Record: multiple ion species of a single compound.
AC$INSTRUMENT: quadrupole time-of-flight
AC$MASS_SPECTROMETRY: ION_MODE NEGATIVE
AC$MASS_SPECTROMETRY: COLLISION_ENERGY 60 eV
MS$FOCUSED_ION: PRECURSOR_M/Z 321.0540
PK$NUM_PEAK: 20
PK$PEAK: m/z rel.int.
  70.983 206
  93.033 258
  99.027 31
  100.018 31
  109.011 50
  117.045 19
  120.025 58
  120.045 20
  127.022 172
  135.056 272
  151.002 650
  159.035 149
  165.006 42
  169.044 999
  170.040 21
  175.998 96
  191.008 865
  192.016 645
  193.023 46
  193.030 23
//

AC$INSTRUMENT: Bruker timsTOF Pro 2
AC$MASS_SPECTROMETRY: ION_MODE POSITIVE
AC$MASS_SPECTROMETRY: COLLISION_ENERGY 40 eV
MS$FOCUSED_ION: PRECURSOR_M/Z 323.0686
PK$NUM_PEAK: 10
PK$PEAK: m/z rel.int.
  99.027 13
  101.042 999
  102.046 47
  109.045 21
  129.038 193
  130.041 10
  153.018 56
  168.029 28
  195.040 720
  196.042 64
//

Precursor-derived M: 322.0613 from 321.0540 as [M-H]-; 322.0613 from 323.0686 as [M+H]+.
1. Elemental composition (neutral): C15H15FN2OS2
2. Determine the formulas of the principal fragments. from the [M-H]- precursor, 192.016 C9H5FN2S-, 191.008 C9H4FN2S-, 169.044 C7H9N2OS-, 127.022 C6H7OS-, 93.033 C6H5O-
3. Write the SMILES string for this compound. O=C(Nc1nc(-c2ccc(F)cc2)cs1)C1CCSCC1
